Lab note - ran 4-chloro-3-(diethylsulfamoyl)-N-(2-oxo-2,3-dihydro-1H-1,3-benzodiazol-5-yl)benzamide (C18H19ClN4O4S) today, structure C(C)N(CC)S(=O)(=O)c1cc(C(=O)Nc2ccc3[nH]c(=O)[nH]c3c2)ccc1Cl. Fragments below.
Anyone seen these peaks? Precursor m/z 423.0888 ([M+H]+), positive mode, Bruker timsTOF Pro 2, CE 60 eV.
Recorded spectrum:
**Large (over 30%)** 103.0176; 109.9921; 110.9998; 137.9872; 138.9940; 223.0732; 260.0220
**Medium (5 to 30%)** 75.0229; 154.9897; 225.0530; 233.0578; 252.0764; 287.0442
CCS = 206.8
